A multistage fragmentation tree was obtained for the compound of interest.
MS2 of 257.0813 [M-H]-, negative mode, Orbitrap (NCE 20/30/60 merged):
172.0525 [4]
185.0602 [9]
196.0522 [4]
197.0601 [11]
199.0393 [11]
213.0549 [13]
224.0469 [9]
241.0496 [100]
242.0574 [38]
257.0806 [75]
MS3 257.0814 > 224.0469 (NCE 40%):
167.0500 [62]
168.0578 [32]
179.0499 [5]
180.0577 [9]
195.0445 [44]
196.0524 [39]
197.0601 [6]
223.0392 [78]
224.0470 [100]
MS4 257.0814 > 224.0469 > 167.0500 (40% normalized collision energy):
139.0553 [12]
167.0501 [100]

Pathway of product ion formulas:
C15H13O4- -(CH5O)-> C14H8O3-
Q: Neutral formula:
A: C15H14O4
Q: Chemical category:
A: Stilbenes
Q: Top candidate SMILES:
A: COc1cc(C=Cc2cc(O)cc(O)c2)ccc1O
Q: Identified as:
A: Isorhapontigenin
Q: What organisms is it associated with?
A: Picea glauca, Gnetum parvifolium, Gnetum klossii and others
